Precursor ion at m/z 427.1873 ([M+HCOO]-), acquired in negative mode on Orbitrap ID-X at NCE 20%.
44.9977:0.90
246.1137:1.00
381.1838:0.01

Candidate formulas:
C22H26N2O4 (-0.4 ppm), C19H30ClF3O2 (+1.2 ppm), C18H30F3O3P (+1.7 ppm), C15H32ClN4O3P (-2.5 ppm), C19H27FN2O5 (-3.4 ppm); 35 CHNOPSFCl formulas within 5 ppm
What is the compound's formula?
C22H26N2O4
Annotate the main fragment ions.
246.1137 C14H16NO3-
Substructures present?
amide, lactam, methoxy, benzene ring
Structure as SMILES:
CCCOc1ccc(CNC(=O)C2CC(=O)N(c3ccc(OC)cc3)C2)cc1
